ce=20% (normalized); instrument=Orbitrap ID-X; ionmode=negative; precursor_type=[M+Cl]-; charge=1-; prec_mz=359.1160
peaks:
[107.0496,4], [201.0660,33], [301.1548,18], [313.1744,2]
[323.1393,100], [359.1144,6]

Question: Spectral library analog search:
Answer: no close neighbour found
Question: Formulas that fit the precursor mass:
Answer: C15H24F3O2P (0.0 ppm), C19H20N2O3 (-2.4 ppm), C11H22ClFN6O2 (-3.3 ppm); 22 CHNOPSFCl formulas within 5 ppm
Question: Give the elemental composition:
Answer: C19H20N2O3
Question: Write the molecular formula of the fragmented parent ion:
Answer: C19H20ClN2O3-
Question: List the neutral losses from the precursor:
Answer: ClH (hydrogen chloride) to 323.1393
Question: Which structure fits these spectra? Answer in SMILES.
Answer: COc1ccc(CC(C)(O)CNC(=O)c2cccc(C#N)c2)cc1
